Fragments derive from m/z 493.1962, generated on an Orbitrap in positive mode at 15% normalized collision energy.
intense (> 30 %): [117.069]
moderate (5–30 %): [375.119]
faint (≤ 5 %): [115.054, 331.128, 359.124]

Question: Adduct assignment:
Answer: [M+H]+
Question: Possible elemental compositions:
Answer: C30H33ClO2S (-0.1 ppm), C27H28N2O7 (-1.5 ppm), C18H30FN6O7P (-1.7 ppm), C18H27F3N8O3S (+2.1 ppm), C23H35F2O5PS (-4.4 ppm); 166 CHNOPSFCl formulas within 5 ppm
Question: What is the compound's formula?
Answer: C27H28N2O7
Question: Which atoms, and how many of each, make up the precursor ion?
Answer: C27H29N2O7+
Question: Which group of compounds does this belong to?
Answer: Organoheterocyclic compounds > Pyridines and derivatives > Hydropyridines
Question: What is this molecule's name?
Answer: cilnidipine
Question: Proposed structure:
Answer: COCCOC(=O)C1=C(C)NC(C)=C(C(=O)OCC=Cc2ccccc2)C1c1cccc([N+](=O)[O-])c1
